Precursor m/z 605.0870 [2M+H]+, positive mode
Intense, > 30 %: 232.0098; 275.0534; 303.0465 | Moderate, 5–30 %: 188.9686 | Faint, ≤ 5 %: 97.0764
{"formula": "C11H14N2O4S2", "fragments": "303.0465 C11H15N2O4S2+, 232.0098 C8H10NO3S2+, 188.9686 C6H5O3S2+", "groups": "amide; lactam; sulfone; piperazine; thiophene", "smiles": "CC1C(=O)NCCN1C(=O)c1cc(S(C)(=O)=O)cs1", "instrument": "Bruker timsTOF Pro 2", "collision_energy": "40 eV", "ccs": "215.0"}
